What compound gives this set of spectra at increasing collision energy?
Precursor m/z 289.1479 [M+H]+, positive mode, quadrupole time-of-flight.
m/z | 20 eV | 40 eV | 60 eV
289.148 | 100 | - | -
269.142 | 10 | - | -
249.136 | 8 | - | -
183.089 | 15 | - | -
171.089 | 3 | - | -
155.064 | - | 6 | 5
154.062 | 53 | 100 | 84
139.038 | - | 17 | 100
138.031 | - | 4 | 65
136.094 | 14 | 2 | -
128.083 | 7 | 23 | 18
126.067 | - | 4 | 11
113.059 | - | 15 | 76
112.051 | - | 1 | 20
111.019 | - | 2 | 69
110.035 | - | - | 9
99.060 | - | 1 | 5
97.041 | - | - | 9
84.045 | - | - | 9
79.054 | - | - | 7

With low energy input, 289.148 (C12H19F2N4O2+) is the prominent product ion; with high energy input, 139.038 (C5H5N3O2+) is.
FRAGMENTS: 183.089 C7H11N4O2+, 154.062 C6H8N3O2+, 139.038 C5H5N3O2+, 138.031 C5H4N3O2+, 136.094 C6H12F2N+, 128.083 C5H10N3O+, 126.067 C5H8N3O+
FORMULA: C12H18F2N4O2
SMILES: COc1cc(NC(=O)NCC2CCCC2(F)F)nn1C
